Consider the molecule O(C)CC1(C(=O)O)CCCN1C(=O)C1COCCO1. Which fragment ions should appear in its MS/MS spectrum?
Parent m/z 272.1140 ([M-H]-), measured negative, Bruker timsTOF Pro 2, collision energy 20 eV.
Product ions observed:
peakList <- data.frame(mz_array = c(75.008, 82.065, 113.024, 124.078, 152.071, 168.064, 196.099, 272.113),
  intensity_array = c(46, 357, 35, 105, 1000, 31, 368, 435))
Ion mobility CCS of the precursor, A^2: 160.6
